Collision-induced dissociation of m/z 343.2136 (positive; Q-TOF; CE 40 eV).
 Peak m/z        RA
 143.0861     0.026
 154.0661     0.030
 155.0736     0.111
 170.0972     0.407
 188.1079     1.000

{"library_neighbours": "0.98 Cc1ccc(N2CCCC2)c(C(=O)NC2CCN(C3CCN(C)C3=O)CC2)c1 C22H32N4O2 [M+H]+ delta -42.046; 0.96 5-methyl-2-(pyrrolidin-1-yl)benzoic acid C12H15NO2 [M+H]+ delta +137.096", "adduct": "[M+H]+", "candidate_formulas": "C19H26N4O2 (+2.2 ppm), C18H31ClN2O2 (-3.2 ppm), C15H32ClFN2O3 (-6.5 ppm); 33 CHNOPSFCl formulas within 10 ppm", "formula": "C19H26N4O2", "fragments": "188.1079 C12H14NO+; 170.0972 C12H12N+; 155.0736 C11H9N+; 154.0661 C11H8N+", "smiles": "c1cc(N2CCCC2)c(C(=O)N2CCC3C(C2)NC(=O)N3C)cc1C"}
